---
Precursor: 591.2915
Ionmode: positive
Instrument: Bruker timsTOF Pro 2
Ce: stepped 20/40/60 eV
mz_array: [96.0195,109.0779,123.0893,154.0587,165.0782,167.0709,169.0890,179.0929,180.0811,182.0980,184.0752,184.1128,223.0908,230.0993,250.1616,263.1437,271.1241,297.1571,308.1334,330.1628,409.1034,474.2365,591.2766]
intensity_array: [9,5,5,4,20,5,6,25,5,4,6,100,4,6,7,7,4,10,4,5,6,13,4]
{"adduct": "[2M+H]+", "formula": "C16H17N5O", "smiles": "O=C(c1c[nH]nn1)N1CCCCC1c1cc2ccccc2[nH]1"}
